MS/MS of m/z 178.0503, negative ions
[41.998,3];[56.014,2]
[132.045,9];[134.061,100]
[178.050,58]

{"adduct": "[M-H]-", "neutral_mass": "179.0582", "candidate_formulas": "C4H10ClN5O (+1.1 ppm), C7H11F2NS (-2.5 ppm), C9H9NO3 (-3.7 ppm)", "formula": "C9H9NO3", "class": "Benzenoids > Benzene and substituted derivatives > Benzoic acids and derivatives", "np_class": "Amino acids and Peptides / Small peptides / Aminoacids", "smiles": "O=C(O)CNC(=O)c1ccccc1", "name": "Hippuric acid", "reported_from": "Homo sapiens", "instrument": "Orbitrap ID-X, MSn scans merged into one pseudo-MS2", "collision_energy": "merged NCE 20/30/40/60"}
